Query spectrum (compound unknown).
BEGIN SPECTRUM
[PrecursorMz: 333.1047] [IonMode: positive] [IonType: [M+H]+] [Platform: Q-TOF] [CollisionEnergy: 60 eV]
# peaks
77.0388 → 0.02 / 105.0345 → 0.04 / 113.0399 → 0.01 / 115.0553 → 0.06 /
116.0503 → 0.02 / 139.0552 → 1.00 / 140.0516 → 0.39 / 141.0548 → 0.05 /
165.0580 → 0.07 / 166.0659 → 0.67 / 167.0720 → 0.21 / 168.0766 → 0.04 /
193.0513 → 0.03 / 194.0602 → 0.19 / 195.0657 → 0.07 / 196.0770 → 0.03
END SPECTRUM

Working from [M+H]+: M = 333.1047 - 1.0073 = 332.0974 Da.
Entry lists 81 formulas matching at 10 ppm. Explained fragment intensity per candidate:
C17H14F2N2O3 +0.5 ppm, 100%
C10H14F2N8OS -1.5 ppm, 100%
C13H13FN8S +1.9 ppm, 97%
No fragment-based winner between C17H14F2N2O3 and C10H14F2N8OS; C17H14F2N2O3 is assigned (+0.5 ppm, RDBE 11).
So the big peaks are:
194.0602 C13H8NO+, loss of C4H7F2NO2
140.0516 C4H8F2NO2+, loss of C13H7NO
105.0345 C4H6FO2+, loss of C13H9FN2O
Fragmentation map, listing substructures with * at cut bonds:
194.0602 *c1ccc2noc(-c3ccccc3)c2c1
140.0516 *C(=O)NCC(F)(F)CO
The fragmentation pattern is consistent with O=C(NCC(F)(F)CO)c1ccc2noc(-c3ccccc3)c2c1, formula C17H14F2N2O3.
